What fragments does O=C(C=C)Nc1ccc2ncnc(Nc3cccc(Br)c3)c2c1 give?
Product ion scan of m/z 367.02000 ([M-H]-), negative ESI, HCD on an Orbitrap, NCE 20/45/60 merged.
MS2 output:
mz: [367.01832, 78.91856, 312.00052, 233.08275, 313.00831, 365.00242, 338.98717]
intensity: [999, 818, 56, 48, 44, 22, 22]
ann: ["C17H12BrN4O-", "Br-", null, "C14H9N4-", "C14H10BrN4-", null, "C15H8BrN4O-"]
